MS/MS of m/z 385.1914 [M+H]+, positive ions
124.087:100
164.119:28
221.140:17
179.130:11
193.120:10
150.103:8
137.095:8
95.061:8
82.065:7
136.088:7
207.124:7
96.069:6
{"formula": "C17H28N4O4S", "rdbe": "6", "smiles": "Cc1cc(N2CCCC(N(CCOCC3CC3)S(C)(=O)=O)C2=O)n(C)n1", "instrument": "Bruker timsTOF Pro 2", "collision_energy": "60 eV", "ccs": "189.5"}
